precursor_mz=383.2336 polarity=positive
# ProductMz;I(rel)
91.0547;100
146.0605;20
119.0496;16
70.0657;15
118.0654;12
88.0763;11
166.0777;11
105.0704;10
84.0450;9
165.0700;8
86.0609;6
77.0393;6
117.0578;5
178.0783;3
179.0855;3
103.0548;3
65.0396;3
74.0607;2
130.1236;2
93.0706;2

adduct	[M+H]+
neutral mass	382.2256
candidate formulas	C15H32ClFN6O2 (+1.0 ppm), C23H30N2O3 (+1.8 ppm), C20H37ClF2S (-2.4 ppm); 47 CHNOPSFCl formulas within 10 ppm
formula	C23H30N2O3
fragments	146.0605 C9H8NO+; 119.0496 C8H7O+; 118.0654 C8H8N+; 105.0704 C8H9+; 91.0547 C7H7+; 88.0763 C4H10NO+; 84.0450 C4H6NO+; 70.0657 C4H8N+
smiles	CC1CCN(C(=O)NCc2ccccc2COCc2ccccc2)CC(C)O1
instrument	Bruker timsTOF Pro 2
collision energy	60 eV
ccs	191.8
